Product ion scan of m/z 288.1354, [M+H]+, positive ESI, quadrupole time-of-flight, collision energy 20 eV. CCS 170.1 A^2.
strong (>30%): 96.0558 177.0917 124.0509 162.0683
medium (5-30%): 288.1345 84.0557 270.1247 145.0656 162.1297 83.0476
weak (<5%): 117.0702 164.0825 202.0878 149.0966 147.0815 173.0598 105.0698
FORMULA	C15H17N3O3
SMILES	C=CCc1ccc(OCC(=O)Nc2cc[nH]n2)c(OC)c1
NAME	2-[2-methoxy-4-(prop-2-en-1-yl)phenoxy]-N-(1H-pyrazol-3-yl)acetamide
